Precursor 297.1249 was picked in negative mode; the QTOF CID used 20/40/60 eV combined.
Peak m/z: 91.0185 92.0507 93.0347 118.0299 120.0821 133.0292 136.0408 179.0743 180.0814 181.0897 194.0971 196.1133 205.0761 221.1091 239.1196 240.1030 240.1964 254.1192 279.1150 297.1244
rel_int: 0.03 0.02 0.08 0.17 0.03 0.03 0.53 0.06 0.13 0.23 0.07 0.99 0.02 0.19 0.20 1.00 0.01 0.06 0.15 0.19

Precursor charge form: [M-H]-
Deduce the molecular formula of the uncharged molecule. C17H18N2O3
Molecular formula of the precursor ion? C17H17N2O3-
Assigned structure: CCc1cccc(NC(=O)COc2ccccc2C(N)=O)c1
Identify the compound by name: 2-{[(3-ethylphenyl)carbamoyl]methoxy}benzamide
